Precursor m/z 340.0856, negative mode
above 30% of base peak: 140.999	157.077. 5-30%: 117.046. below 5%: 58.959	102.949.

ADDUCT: [M-H]-
CANDIDATE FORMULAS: C17H16N3O3P (-0.2 ppm), C18H16ClN3O2 (-0.7 ppm), C15H20Cl2F3N (+1.1 ppm), C10H20ClN5O4S (+1.2 ppm); 35 CHNOPSFCl formulas within 5 ppm
FORMULA: C18H16ClN3O2
PRECURSOR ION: C18H15ClN3O2-
CLASS: Organoheterocyclic compounds / Quinolines and derivatives
SMILES: COc1ccc(Cl)cc1NC(=O)Nc1cc(C)nc2ccccc12
INSTRUMENT: Orbitrap ID-X
COLLISION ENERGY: 60% (normalized)
